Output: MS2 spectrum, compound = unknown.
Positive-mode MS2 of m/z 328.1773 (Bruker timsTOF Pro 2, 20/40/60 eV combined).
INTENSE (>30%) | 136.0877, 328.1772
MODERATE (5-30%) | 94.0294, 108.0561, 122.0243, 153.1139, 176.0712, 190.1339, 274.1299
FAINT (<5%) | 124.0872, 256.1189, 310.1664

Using [M+H]+, the arithmetic 328.1773 - 1.0073 gives 327.1700 Da for M.
Of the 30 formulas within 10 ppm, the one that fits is C17H21N5O2 (+1.5 ppm, RDBE 10).
Key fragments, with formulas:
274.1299 C13H16N5O2+, loss of C4H6
176.0712 C10H10NO2+, loss of C7H12N4
153.1139 C7H13N4+, loss of C10H9NO2
136.0877 C7H10N3+, loss of C10H12N2O2
122.0243 C6H4NO2+, loss of C11H18N4
108.0561 C5H6N3+, loss of C12H16N2O2
94.0294 C5H4NO+, loss of C12H18N4O
Q: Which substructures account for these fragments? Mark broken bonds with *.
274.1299 *Oc1ccc(C(=O)NCCc2nnc3n2CCC3)cn1
176.0712 *C(=O)c1ccc(OCC2CC2)nc1
153.1139 *NCCc1nnc2n1CCC2
136.0877 *CCc1nnc2n1CCC2
Structure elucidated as O=C(NCCc1nnc2n1CCC2)c1ccc(OCC2CC2)nc1; its formula is C17H21N5O2.
